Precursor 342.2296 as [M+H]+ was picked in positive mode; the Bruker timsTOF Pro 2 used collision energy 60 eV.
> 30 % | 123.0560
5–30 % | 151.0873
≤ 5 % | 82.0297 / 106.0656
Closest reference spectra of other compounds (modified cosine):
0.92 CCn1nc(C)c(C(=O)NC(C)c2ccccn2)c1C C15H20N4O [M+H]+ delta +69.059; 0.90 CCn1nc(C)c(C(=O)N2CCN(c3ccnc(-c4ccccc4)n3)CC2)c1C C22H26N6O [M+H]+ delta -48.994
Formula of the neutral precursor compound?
C19H27N5O
Which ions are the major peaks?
151.0873 C8H11N2O+; 123.0560 C6H7N2O+; 106.0656 C7H8N+
Which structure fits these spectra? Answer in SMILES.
CCn1nc(C)c(C(=O)N2CCN(C(C)c3cccnc3)CC2)c1C
